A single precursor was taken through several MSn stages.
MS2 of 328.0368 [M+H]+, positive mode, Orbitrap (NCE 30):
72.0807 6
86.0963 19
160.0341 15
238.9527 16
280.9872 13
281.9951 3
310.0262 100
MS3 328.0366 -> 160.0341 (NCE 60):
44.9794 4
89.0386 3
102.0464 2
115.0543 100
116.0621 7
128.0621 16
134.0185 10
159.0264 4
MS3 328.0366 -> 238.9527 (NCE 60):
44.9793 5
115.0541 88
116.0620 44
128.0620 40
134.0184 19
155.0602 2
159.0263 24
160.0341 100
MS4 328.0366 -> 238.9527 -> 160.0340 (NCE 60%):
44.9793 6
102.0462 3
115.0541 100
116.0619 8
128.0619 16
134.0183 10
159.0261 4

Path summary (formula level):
C14H19BrNOS+ -(C4H11BrNO)-> C10H8S+
C14H19BrNOS+ -(C4H11NO)-> C10H8BrS+ -(Br)-> C10H8S+
Question: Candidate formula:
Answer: C14H18BrNOS
Question: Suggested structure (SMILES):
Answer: s1c(C(O)CN(CC)CC)cc2cc(Br)ccc12
